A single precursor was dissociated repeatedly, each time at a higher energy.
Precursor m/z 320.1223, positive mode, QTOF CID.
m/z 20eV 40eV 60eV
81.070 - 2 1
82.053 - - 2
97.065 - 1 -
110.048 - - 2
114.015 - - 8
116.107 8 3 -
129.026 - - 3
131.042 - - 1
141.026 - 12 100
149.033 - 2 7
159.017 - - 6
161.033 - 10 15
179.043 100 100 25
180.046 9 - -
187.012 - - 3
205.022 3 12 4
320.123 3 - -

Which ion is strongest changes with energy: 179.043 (C6H6F3N2O+) at the low end, 141.026 (C6H3F2N2+) at the high end.
In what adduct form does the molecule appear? [M+H]+. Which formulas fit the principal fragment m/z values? 205.022 C7H4F3N2O2+; 179.043 C6H6F3N2O+; 161.033 C6H4F3N2+; 141.026 C6H3F2N2+. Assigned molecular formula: C13H16F3N3O3. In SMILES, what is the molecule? O=C(NCC1CCCOC1)Nc1cc(C(F)(F)F)c[nH]c1=O.
